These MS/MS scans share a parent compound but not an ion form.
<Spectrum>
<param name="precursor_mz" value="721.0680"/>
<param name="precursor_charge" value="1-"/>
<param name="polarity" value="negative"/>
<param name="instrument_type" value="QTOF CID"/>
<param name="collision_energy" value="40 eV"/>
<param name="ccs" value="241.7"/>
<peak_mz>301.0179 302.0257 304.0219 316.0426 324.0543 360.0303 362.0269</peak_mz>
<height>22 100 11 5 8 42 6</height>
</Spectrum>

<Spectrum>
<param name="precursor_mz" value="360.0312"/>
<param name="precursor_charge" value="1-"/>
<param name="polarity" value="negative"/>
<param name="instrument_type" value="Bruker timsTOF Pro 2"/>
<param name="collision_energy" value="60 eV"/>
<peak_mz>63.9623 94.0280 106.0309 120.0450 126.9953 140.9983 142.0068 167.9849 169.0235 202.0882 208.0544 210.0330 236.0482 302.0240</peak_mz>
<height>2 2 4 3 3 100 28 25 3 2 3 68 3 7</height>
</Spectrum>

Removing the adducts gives 361.0376 from 721.0680 as [2M-H]-, 361.0385 from 360.0312 as [M-H]-.
1. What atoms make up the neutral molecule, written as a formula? C14H16ClNO6S
2. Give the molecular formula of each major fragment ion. from the [M-H]- precursor, 302.0240 C12H13ClNO4S-; 210.0330 C10H9ClNO2-; 167.9849 C7H3ClNO2-; 142.0068 C6H5ClNO-; 106.0309 C6H4NO-
3. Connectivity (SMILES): O=C(O)COc1ccc(NC(=O)CC2CCS(=O)(=O)C2)cc1Cl
